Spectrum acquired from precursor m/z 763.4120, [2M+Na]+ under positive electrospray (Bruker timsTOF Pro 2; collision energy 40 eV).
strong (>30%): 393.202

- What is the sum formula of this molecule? C19H26N6O2
- Fragment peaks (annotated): 393.202 C19H26N6NaO2+
- How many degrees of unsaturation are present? 10
